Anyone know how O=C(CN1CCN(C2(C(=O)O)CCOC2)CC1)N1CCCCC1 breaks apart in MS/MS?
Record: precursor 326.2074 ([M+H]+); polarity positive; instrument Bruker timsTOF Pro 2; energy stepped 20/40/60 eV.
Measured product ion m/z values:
70.0654 (2) C4H8N+ / 83.0603 (9) C4H7N2+ / 97.0761 (9) C5H9N2+ / 98.0841 (100) C5H10N2+ / 167.1184 (5) C9H15N2O+ / 169.1344 (2) C9H17N2O+ / 213.1240 (44) C10H17N2O3+ / 280.2021 (6) C15H26N3O2+ / 326.2080 (100) C16H28N3O4+
